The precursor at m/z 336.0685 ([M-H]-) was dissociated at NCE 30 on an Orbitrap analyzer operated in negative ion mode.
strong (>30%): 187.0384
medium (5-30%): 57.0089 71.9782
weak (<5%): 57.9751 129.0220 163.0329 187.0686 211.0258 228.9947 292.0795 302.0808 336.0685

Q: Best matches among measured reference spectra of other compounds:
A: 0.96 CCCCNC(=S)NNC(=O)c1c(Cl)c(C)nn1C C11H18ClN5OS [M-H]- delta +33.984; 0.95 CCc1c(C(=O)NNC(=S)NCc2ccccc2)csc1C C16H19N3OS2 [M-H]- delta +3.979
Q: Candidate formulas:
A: C14H15F4NO2S (-0.6 ppm), C14H16ClN5OS (-1.9 ppm), C9H19ClF2N3O4P (-3.6 ppm), C7H12F5N7OS (+4.0 ppm), C13H14F3NO6 (-4.6 ppm); 45 CHNOPSFCl formulas within 5 ppm
Q: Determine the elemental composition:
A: C14H16ClN5OS
Q: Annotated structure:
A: Cc1nn(C)c(C(=O)NNC(=S)NCc2ccccc2)c1Cl
